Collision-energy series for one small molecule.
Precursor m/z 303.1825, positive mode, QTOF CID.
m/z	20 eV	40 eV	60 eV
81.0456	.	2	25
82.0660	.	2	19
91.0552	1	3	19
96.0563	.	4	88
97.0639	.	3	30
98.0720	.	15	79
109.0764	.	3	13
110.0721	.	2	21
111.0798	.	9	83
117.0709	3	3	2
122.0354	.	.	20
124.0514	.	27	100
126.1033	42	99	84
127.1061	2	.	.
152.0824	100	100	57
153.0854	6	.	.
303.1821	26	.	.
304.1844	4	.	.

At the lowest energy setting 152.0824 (C7H10N3O+) is the base peak; at the highest, 124.0514 (C5H6N3O+) is.
Q: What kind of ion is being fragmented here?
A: [M+H]+
Q: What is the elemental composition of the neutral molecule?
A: C16H22N4O2
Q: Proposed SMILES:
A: c1c(CC)nn(C)c1NC(=O)NC(CO)Cc1ccccc1
